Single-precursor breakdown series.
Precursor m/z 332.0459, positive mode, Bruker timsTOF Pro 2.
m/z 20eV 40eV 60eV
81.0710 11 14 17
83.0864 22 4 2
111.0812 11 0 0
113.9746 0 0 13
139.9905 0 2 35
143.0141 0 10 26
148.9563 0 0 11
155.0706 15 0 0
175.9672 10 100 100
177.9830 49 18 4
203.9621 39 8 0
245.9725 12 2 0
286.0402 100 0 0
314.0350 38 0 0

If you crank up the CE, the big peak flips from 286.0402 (C13H14Cl2NO2+) to 175.9672 (C6H4Cl2NO+).
ADDUCT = [M+H]+
FRAGMENTS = 314.0350 C14H14Cl2NO3+, 286.0402 C13H14Cl2NO2+, 245.9725 C9H6Cl2NO3+, 203.9621 C7H4Cl2NO2+, 177.9830 C6H6Cl2NO+, 175.9672 C6H4Cl2NO+, 155.0706 C8H11O3+, 139.9905 C6H3ClNO+
FORMULA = C14H15Cl2NO4
SMILES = O=C(O)C(C(=O)Nc1cc(Cl)c(O)c(Cl)c1)C1CCCC1
